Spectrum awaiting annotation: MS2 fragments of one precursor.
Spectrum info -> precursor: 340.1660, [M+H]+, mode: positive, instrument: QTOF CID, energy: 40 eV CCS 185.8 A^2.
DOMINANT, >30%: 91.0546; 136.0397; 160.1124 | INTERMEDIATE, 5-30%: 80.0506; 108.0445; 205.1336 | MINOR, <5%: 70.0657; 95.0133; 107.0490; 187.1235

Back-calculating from [M+H]+, 340.1660 - 1.0073 yields a neutral mass of 339.1587 Da.
How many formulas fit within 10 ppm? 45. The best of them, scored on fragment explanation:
C12H21N9OS -0.7 ppm, 100%
C19H21N3O3 +1.3 ppm, 100%
C16H22FN3O4 -2.1 ppm, 100%
C17H26NO4P -3.6 ppm, 100%
C14H22ClN7O +3.8 ppm, 100%
Rather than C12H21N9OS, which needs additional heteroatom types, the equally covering C19H21N3O3 is selected (+1.3 ppm, RDBE 11).
Taking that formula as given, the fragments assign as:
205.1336 C12H17N2O+, loss of C7H5NO2
187.1235 C12H15N2+, loss of C7H7NO3
160.1124 C11H14N+, loss of C8H8N2O3
136.0397 C7H6NO2+, loss of C12H16N2O
108.0445 C6H6NO+, loss of C13H16N2O2
91.0546 C7H7+, loss of C12H15N3O3; benzyl/tropylium
80.0506 C5H6N+, loss of C14H16N2O3
70.0657 C4H8N+, loss of C15H14N2O3
Our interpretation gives N-(1-benzyl-2-oxopiperidin-3-yl)-6-hydroxy-2-methylpyridine-3-carboxamide (C19H21N3O3): Cc1nc(O)ccc1C(=O)NC1CCCN(Cc2ccccc2)C1=O
